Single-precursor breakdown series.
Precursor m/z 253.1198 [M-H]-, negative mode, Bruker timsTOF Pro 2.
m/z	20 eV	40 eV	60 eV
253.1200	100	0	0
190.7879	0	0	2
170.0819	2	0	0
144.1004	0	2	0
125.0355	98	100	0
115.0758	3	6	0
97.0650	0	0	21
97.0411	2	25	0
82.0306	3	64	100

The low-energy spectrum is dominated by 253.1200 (C12H17N2O4-), the high-energy spectrum by 82.0306 (C4H4NO-).
1. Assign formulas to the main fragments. 125.0355 C5H5N2O2-; 97.0650 C6H9O-; 97.0411 C4H5N2O-; 82.0306 C4H4NO-
2. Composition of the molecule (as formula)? C12H18N2O4
3. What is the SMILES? Cc1ocnc1C(=O)NCC(CC(C)C)C(=O)O
4. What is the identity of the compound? 4-methyl-2-{[(5-methyl-1,3-oxazol-4-yl)formamido]methyl}pentanoic acid
